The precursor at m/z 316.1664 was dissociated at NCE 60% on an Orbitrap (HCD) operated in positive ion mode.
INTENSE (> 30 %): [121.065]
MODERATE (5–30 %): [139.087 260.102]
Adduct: [M+H]+
Formula: C17H21N3O3
Precursor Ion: C17H22N3O3+
Fragments: 139.087 C7H11N2O+; 121.065 C8H9O+
Smiles: COc1ccc(CNC(=O)Cn2cnc(C(C)C)cc2=O)cc1
